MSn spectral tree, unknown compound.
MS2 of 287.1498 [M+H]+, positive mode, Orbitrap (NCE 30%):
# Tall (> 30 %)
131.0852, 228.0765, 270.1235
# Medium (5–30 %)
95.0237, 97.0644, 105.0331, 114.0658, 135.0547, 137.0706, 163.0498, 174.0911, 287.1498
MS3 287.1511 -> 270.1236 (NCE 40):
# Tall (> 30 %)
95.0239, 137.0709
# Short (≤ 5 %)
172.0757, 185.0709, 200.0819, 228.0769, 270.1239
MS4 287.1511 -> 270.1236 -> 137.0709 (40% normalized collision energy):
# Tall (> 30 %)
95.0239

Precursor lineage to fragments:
C15H19N4O2+ -(H3N)-> C15H16N3O2+ -(C8H7NO)-> C7H9N2O+
{"formula": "C15H18N4O2", "smiles": "Cc1ccc(C(N)=O)cc1NC(=O)c1cnn(C(C)C)c1"}
